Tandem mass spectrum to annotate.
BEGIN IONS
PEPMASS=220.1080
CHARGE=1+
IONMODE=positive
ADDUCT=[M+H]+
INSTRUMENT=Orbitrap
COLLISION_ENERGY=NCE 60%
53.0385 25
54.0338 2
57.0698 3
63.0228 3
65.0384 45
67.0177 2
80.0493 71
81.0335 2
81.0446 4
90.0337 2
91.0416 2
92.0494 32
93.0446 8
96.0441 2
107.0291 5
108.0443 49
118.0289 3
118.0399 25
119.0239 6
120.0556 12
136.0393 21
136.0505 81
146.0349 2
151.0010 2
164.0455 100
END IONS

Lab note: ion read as [M+H]+, so M = 220.1080 - 1.0073 = 219.1007 Da.
Only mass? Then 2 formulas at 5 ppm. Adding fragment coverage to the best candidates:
C11H13N3O2 -0.2 ppm, 99%
C6H14ClN7 +3.7 ppm, 30%
With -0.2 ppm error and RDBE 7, C11H13N3O2 fits the fragments better than the alternatives.
Interpretation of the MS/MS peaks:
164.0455 C7H6N3O2+, loss of C4H8
136.0505 C6H6N3O+, loss of C5H8O
120.0556 C6H6N3+, loss of C5H8O2
118.0399 C6H4N3+, loss of C5H10O2
57.0698 C4H9+, loss of C7H5N3O2; butyl cation
Observed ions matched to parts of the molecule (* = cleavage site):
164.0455 *n1ncc2cc(C(=O)O)cnc21
120.0556 *c1cnc2c(cnn2*)c1
118.0399 *c1cnc2c(cnn2*)c1
57.0698 *C(C)CC
Structure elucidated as CCC(C)n1ncc2cc(C(=O)O)cnc21; its formula is C11H13N3O2.
